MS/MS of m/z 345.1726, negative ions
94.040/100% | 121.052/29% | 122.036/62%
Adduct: [M-H]-
Candidate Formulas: C21H22N4O (+1.5 ppm), C18H28F2O2S (+6.0 ppm), C18H26N4OS (-8.3 ppm), C12H25F3N4O4 (-8.4 ppm); 45 CHNOPSFCl formulas within 10 ppm
Formula: C21H22N4O
Groups: amide; benzene ring
Smiles: O=C(CCc1nnc[nH]1)N1CCc2ccccc2C1Cc1ccccc1
Name: 1-(1-benzyl-1,2,3,4-tetrahydroisoquinolin-2-yl)-3-(4H-1,2,4-triazol-3-yl)propan-1-one
Instrument: Bruker timsTOF Pro 2
Collision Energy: 60 eV
Ccs: 202.6
